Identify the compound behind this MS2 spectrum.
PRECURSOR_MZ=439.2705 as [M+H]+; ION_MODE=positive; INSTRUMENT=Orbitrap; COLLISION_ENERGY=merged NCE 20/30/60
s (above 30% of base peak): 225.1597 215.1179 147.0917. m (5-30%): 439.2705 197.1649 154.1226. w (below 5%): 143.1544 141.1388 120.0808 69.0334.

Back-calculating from [M+H]+, 439.2705 - 1.0073 yields a neutral mass of 438.2632 Da.
We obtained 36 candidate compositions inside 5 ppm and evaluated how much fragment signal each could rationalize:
C25H34N4O3 +0.3 ppm, 100%
C22H35FN4O4 -2.3 ppm, 100%
C19H35N8O2P +2.7 ppm, 100%
Tie-break: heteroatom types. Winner C25H34N4O3 (+0.3 ppm, RDBE 11); runner-up C22H35FN4O4 needs more element kinds.
Fragment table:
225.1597 C12H21N2O2+, loss of C13H14N2O
215.1179 C13H15N2O+, loss of C12H20N2O2
197.1649 C11H21N2O+, loss of C14H14N2O2
154.1226 C9H16NO+, loss of C16H19N3O2
147.0917 C9H11N2+, loss of C16H24N2O3
Bond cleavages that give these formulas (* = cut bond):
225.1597 *C(=O)CC(*)C(=O)N1CCN(CCCC)CC1
215.1179 *CN(*)c1ccc2c(c1)CCN2C(=O)C1CC1
Everything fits 4-(4-BUTYLPIPERAZINE-1-CARBONYL)-1-(1-CYCLOPROPANECARBONYL-2,3-DIHYDRO-1H-INDOL-5-YL)PYRROLIDIN-2-ONE, C25H34N4O3, SMILES CCCCN1CCN(C(=O)C2CC(=O)N(c3ccc4c(c3)CCN4C(=O)C3CC3)C2)CC1.
